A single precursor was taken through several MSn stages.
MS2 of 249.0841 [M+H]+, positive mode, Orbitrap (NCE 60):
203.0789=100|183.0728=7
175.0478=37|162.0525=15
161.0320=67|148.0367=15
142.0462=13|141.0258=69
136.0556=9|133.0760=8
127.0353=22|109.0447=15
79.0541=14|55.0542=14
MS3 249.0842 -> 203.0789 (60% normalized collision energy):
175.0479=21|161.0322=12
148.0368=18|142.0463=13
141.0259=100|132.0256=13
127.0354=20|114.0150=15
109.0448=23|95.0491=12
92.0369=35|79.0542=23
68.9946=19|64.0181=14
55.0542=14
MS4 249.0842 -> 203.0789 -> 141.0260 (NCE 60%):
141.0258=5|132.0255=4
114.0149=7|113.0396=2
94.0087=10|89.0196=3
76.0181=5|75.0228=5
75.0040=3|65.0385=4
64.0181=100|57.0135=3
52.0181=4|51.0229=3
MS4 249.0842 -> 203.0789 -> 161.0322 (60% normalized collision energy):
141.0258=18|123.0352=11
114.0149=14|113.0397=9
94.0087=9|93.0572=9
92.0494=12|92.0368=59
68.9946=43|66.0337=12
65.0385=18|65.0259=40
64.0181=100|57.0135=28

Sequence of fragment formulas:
C10H12F3N2O2+ -(CH2O2)-> C9H10F3N2+ -(C3H7F)-> C6H3F2N2+
C10H12F3N2O2+ -(CH2O2)-> C9H10F3N2+ -(C3H6)-> C6H4F3N2+
formula	C10H11F3N2O2
smiles	O=C(O)Cn1nc(C(F)(F)F)c2c1CCCC2
